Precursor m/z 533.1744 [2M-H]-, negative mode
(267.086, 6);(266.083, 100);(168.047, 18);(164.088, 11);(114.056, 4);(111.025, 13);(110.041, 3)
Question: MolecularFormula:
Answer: C13H14FNO4
Question: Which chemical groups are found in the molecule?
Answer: carboxylic acid; amide; benzene ring; pyrrolidine; aryl fluoride
Question: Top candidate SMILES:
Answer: O=C(O)C1CCN(C(=O)COc2cccc(F)c2)C1
Question: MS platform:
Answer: Bruker timsTOF Pro 2
Question: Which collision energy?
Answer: stepped 20/40/60 eV
Question: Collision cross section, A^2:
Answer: 220.7
